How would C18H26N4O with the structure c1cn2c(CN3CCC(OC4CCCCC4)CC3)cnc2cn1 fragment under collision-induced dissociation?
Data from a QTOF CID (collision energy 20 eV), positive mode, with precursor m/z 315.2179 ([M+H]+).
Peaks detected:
mz,intensity
98.096,24
114.092,56
132.056,999
196.171,56
315.218,906
